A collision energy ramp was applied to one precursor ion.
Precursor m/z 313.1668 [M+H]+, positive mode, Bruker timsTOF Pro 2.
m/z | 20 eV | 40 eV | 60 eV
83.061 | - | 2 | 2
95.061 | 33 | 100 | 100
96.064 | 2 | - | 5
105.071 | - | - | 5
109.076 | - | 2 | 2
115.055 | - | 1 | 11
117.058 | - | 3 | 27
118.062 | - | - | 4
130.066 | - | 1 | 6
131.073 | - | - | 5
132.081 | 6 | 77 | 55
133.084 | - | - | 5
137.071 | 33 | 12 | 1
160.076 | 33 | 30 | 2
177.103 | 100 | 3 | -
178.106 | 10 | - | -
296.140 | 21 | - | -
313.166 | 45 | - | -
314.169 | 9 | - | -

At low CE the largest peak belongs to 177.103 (C10H13N2O+); by high CE, 95.061 (C5H7N2+) is largest.
Provide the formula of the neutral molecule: C17H20N4O2
Which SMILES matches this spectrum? Cn1cc(CCC(=O)N2CC(C(N)=O)Cc3ccccc32)cn1
